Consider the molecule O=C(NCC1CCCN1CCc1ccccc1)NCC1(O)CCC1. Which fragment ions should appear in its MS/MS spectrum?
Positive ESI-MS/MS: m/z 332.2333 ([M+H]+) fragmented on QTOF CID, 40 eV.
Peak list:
intense [> 30 %]: 105.070; 188.144; 231.150
moderate [5–30 %]: 84.082; 127.087; 134.097
faint [≤ 5 %]: 79.055; 103.055; 139.087; 205.171
